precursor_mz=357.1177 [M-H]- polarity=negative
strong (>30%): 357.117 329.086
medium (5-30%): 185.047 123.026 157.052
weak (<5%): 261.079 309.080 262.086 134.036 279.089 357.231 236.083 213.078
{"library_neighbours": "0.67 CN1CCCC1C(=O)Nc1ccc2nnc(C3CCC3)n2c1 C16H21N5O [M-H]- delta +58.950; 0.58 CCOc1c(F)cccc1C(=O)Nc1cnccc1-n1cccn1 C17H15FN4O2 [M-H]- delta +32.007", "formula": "C18H16F2N4O2", "smiles": "O=C(Nc1ccc2nnc(C3CCC3)n2c1)c1cccc(OC(F)F)c1", "instrument": "Bruker timsTOF Pro 2", "collision_energy": "stepped 20/40/60 eV", "ccs": "188.8"}
